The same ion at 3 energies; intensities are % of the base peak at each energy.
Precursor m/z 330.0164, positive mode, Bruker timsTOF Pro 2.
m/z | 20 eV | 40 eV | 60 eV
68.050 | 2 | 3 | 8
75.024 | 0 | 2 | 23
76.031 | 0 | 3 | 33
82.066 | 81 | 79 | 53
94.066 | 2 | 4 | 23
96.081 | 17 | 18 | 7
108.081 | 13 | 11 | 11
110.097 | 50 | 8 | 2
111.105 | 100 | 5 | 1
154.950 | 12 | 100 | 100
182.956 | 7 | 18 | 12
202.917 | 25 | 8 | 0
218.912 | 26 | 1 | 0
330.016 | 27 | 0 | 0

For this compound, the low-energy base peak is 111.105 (C7H13N+) and the high-energy base peak is 154.950 (C6H4Br+).
1. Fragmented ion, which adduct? [M+H-H2O]+
2. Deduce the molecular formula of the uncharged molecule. C13H18BrNO3S
3. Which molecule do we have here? 2-bromo-N-cyclopropyl-N-(2-hydroxy-2-methylpropyl)benzene-1-sulfonamide
4. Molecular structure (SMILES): CC(C)(O)CN(C1CC1)S(=O)(=O)c1ccccc1Br
